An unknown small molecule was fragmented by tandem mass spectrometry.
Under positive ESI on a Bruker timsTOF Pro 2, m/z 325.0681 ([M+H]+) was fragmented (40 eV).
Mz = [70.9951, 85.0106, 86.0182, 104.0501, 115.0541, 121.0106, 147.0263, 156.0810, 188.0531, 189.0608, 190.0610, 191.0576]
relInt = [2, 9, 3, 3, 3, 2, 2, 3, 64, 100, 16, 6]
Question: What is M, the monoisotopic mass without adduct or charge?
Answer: 324.0602
Question: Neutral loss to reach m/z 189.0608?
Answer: C3H6NO3S
Question: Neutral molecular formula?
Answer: C14H16N2O3S2
Question: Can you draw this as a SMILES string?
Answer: CNC(=O)CS(=O)(=O)Cc1sc(-c2ccccc2)nc1C
